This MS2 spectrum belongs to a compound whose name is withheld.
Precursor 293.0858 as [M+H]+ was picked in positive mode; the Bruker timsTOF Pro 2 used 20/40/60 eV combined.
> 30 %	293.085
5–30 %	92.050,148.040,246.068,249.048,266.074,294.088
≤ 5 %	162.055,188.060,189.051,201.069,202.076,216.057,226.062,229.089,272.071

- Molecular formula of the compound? C13H10F2N4O2
- Inferred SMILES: Cn1c(=O)oc2cc(Nc3cc(C(F)F)ncn3)ccc21
